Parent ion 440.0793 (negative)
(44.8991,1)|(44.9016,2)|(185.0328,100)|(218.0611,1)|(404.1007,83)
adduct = [M+Cl]-
formula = C20H15F4N3O2
fragments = 185.0328 C8H4F3N2-
smiles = CC(O)(Cn1ccc2cc(F)ccc21)C(=O)Nc1ccc(C#N)c(C(F)(F)F)c1
name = (R)-UT-155
instrument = Orbitrap ID-X
collision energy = NCE 15/20/60 merged
